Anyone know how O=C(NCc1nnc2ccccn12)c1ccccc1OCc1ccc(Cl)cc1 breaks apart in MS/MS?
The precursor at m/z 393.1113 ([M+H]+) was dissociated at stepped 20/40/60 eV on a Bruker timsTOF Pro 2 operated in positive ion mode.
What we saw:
93.0445 2
94.0526 3
120.0559 17 C6H6N3+
125.0156 12 C7H6Cl+
132.0560 3 C7H6N3+
147.0671 100 C7H7N4+
175.0620 2 C8H7N4O+
268.0958 15 C14H12N4O2+
273.0906 3
393.1116 47 C21H18ClN4O2+
CCS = 182.8
